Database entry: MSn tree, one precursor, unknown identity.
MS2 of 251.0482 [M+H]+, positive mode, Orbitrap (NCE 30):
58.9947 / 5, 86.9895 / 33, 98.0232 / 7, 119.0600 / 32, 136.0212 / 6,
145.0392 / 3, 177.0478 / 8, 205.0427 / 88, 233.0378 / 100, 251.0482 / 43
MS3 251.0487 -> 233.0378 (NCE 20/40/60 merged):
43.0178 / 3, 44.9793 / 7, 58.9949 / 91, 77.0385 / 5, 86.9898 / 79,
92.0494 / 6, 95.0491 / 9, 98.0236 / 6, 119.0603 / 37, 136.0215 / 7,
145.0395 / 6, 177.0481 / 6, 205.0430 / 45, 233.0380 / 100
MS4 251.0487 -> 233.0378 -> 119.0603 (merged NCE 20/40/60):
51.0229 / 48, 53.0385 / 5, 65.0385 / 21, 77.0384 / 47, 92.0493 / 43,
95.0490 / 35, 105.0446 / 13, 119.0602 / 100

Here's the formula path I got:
C11H11N2O3S+ -(H2O)-> C11H9N2O2S+ -(C4H2O2S)-> C7H7N2+
Suggest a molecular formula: C11H10N2O3S. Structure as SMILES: O=C(O)CC1SC(Nc2ccccc2)=NC1=O.
